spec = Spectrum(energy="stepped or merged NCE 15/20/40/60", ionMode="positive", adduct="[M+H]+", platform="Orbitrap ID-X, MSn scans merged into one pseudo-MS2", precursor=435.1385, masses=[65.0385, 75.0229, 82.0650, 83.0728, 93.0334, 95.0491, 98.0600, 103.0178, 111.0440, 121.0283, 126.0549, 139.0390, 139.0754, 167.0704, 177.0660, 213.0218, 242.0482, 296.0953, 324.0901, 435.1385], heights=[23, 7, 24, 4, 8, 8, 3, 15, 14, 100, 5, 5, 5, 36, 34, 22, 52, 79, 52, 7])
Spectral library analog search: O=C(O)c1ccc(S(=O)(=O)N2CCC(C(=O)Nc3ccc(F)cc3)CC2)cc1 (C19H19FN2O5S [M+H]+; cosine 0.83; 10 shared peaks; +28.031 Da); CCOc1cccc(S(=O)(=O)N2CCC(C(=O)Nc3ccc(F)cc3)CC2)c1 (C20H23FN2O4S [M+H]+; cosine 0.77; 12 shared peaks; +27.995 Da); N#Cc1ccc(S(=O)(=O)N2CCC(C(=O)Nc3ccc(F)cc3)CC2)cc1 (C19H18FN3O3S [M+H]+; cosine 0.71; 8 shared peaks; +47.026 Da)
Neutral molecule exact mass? 434.1312
Molecular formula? C21H23FN2O5S
Formula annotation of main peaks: 296.0953 C14H18NO4S+; 242.0482 C10H12NO4S+; 121.0283 C7H5O2+
Identify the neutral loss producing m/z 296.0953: C7H6FNO
Substructure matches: ester, amide, sulfonamide, benzene ring, piperidine, aryl fluoride
Annotation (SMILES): CCOC(=O)c1cccc(S(=O)(=O)N2CCC(C(=O)Nc3ccc(F)cc3)CC2)c1
